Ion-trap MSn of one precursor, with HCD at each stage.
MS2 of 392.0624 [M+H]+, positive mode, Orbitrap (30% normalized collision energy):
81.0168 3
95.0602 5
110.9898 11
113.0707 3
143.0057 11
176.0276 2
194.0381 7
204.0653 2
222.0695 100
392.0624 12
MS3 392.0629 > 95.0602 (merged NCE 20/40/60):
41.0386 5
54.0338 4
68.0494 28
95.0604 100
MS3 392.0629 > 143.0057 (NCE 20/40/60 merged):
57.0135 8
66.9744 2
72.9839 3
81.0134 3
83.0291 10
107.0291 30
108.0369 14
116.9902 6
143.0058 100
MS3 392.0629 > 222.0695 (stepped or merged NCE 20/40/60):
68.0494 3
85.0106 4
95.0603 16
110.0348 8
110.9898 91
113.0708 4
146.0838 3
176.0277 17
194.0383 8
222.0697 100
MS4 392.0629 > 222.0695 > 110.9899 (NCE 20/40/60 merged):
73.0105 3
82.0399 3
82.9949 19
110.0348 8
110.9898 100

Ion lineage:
C18H16ClFN3O2S+ -(C13H9ClFNO2S)-> C5H7N2+
C18H16ClFN3O2S+ -(C11H11N3O2S)-> C7H5ClF+
C18H16ClFN3O2S+ -(C8H4ClFO)-> C10H12N3OS+
Q: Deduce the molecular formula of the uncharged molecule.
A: C18H15ClFN3O2S
Q: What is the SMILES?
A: O=C(Cc1c(F)cccc1Cl)N1CCC(c2noc(-c3ccsc3)n2)C1
